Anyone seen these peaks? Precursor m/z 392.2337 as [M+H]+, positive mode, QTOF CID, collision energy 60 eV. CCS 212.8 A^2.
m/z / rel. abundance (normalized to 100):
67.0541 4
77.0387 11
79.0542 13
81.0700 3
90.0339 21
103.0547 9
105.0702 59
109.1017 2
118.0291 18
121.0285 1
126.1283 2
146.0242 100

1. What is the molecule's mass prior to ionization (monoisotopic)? 391.2260
2. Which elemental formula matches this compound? C24H29N3O2
3. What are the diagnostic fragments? 77.0387 = phenyl
4. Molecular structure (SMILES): O=C(NCCc1ccccc1)c1ccc(NC(=O)N2CCC(C3CCC3)C2)cc1
